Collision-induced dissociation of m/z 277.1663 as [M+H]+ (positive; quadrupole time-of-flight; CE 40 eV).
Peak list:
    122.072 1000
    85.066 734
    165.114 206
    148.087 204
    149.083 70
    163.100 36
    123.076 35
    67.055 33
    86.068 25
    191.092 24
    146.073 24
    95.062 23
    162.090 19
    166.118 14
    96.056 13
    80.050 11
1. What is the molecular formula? C14H20N4O2
2. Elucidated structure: O=C(C1CCCCO1)N1CCN(c2ncccn2)CC1
3. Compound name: 2-[4-(oxane-2-carbonyl)piperazin-1-yl]pyrimidine
